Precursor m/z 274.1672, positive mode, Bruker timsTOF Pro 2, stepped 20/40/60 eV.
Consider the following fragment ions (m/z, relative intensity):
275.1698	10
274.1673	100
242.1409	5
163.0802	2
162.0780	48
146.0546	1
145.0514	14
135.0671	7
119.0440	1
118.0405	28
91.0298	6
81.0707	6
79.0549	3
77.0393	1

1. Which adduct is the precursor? [M+H]+
2. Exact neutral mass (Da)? 273.1590
3. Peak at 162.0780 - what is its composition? C7H8N5+
4. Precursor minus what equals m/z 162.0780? C7H12O
5. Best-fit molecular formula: C14H19N5O
6. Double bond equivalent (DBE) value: 8
7. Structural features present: methoxy, aniline nitrogen, pyridine, pyrimidine
8. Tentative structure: COC1CCC(Nc2ncnc3nc(N)ccc23)CC1
